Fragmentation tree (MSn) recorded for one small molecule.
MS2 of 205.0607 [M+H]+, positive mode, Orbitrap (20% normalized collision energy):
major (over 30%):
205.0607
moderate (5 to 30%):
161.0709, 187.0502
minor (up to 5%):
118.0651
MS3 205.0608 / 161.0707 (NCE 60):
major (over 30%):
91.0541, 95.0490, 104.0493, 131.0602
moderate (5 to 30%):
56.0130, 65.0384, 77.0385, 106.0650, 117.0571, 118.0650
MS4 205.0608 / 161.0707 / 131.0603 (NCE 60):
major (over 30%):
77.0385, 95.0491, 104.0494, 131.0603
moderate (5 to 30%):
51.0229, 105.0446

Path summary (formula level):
C10H9N2O3+, minus CO2 gives C9H9N2O+, minus CH2O gives C8H7N2+
{"formula": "C10H8N2O3", "smiles": "c1c[nH]c(=O)n1-c1ccc(C(=O)O)cc1"}
